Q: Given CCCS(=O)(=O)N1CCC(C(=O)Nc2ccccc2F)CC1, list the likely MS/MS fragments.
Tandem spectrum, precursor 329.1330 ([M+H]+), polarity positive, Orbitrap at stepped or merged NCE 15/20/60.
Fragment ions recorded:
5-30% | 136.042	329.133	236.095	82.065	56.049
>30% | 190.090	218.085	84.080
